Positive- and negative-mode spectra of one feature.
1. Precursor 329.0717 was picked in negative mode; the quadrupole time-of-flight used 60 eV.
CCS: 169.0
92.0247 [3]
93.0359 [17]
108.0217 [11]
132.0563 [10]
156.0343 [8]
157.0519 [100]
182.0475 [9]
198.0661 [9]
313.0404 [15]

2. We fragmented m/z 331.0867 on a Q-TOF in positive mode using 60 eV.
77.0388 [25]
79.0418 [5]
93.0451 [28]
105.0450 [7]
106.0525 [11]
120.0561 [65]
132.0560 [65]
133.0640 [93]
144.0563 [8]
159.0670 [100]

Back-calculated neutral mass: 330.0790 from 329.0717 as [M-H]-, 330.0794 from 331.0867 as [M+H]+.
1. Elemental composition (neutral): C15H14N4O3S
2. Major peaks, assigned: from the [M-H]- precursor, 313.0404 C14H9N4O3S-, 157.0519 C8H5N4-, 93.0359 C6H5O-
3. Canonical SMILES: COc1ccccc1S(=O)(=O)Nc1cccnc1-n1cccn1
